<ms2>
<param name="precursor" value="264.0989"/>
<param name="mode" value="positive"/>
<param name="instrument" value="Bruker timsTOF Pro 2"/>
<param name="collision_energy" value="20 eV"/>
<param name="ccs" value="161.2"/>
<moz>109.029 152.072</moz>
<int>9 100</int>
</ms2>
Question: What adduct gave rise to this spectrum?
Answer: [M+H]+
Question: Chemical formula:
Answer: C12H13N3O4
Question: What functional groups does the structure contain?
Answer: carboxylic acid, amide, furan, imidazole
Question: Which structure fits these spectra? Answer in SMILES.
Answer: c1(C)ccc(C(=O)NCCn2cnc(C(=O)O)c2)o1
